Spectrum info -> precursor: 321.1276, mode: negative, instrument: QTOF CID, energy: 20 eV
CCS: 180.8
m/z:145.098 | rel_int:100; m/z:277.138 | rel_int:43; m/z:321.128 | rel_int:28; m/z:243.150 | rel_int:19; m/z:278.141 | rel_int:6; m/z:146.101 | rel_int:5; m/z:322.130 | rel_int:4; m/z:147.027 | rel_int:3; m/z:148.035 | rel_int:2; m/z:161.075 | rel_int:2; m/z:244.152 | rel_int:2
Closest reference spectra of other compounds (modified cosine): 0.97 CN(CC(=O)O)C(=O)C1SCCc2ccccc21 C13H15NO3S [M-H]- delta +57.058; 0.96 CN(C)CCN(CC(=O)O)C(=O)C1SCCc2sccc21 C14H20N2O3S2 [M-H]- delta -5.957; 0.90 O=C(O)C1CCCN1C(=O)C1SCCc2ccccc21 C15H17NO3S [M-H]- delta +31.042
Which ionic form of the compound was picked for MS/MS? [M-H]-
Candidate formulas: C14H24F2N2S2 (-0.1 ppm), C16H22N2O3S (-0.7 ppm), C17H15FN6 (+2.0 ppm), C12H22N2O8 (-8.5 ppm); 46 CHNOPSFCl formulas within 10 ppm
Proposed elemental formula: C16H22N2O3S
Propose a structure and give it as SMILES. CN(C)CCN(CC(=O)O)C(=O)C1SCCc2ccccc21
